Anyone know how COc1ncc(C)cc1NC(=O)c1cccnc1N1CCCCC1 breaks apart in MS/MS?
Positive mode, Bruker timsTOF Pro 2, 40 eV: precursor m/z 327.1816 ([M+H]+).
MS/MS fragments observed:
| m/z | rel. int. | ion |
|---|---|---|
| 189.1029 | 999 | C11H13N2O+ |
| 171.0923 | 330 | C11H11N2+ |
| 169.0763 | 27 | C11H9N2+ |
| 161.0715 | 852 | C9H9N2O+ |
| 156.0682 | 30 | C10H8N2+ |
| 154.0661 | 25 |  |
| 147.0921 | 58 | C9H11N2+ |
| 147.0560 | 69 | C8H7N2O+ |
| 145.0772 | 32 | C9H9N2+ |
| 135.0558 | 81 | C7H7N2O+ |
| 133.0766 | 251 | C8H9N2+ |
| 131.0608 | 21 | C8H7N2+ |
| 119.0607 | 33 | C7H7N2+ |
| 92.0497 | 27 | C6H6N+ |
CCS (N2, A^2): 182.2
